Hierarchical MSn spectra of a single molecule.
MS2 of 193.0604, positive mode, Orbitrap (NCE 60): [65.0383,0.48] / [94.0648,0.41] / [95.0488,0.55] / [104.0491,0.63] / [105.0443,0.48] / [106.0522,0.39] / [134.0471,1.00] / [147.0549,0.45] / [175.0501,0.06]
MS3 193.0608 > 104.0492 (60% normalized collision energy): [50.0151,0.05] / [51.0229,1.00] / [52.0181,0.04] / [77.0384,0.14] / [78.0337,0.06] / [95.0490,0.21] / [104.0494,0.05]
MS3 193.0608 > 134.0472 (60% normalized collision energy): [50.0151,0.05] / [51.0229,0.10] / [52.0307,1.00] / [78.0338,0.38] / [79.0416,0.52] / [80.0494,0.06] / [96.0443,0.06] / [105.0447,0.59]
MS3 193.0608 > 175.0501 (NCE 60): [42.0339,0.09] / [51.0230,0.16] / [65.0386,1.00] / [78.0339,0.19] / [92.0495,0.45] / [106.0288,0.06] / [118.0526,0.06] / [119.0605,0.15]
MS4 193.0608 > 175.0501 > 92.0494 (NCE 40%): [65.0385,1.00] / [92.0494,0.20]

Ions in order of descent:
C9H9N2O3+ -(C2H3O2)-> C7H6N2O+
C9H9N2O3+ -(H2O)-> C9H7N2O2+
adduct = [M+H]+
formula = C9H8N2O3
name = 7-hydroxy-1-methyl-1H-indazole-5-carboxylic acid
smiles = c12cnn(C)c1c(O)cc(C(=O)O)c2
